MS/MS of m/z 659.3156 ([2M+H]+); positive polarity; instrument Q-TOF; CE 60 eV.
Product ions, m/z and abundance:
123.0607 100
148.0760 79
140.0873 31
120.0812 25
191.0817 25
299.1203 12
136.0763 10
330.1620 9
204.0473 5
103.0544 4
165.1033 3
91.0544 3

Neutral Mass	329.1540
Precursor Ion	C36H41F2N6O4+
Fragments	148.0760 C9H10NO+, 140.0873 C8H11FN+, 123.0607 C8H8F+
Diagnostic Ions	91.0544 = benzyl/tropylium
Formula	C18H20FN3O2
Rdbe	10
Groups	amide; urea; benzene ring; aryl fluoride
Smiles	C(=O)(NCCc1ccc(F)cc1)NCc1ccc(C(=O)NC)cc1
